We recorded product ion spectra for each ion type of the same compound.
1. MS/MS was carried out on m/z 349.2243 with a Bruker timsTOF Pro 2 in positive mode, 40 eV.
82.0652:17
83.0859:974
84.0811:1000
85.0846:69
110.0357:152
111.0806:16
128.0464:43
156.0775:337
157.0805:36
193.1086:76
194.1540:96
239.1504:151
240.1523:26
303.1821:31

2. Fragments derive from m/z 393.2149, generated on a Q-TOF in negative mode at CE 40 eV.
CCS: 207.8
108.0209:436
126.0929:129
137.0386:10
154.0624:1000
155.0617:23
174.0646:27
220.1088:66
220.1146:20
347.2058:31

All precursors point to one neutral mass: 348.2170 from 349.2243 as [M+H]+; 348.2167 from 393.2149 as [M+HCOO]-.
formula	C18H28N4O3
fragments	from the [M+H]+ precursor, 239.1504 C11H19N4O2+; 156.0775 C6H10N3O2+; 110.0357 C4H4N3O+; 84.0811 C5H10N+; 83.0859 C6H11+
smiles	CCOC(=O)c1c[nH]n(C2CCN(C(=O)C3CCCCC3)CC2)c1=N
name	ethyl 2-(1-cyclohexanecarbonylpiperidin-4-yl)-3-imino-2,3-dihydro-1H-pyrazole-4-carboxylate
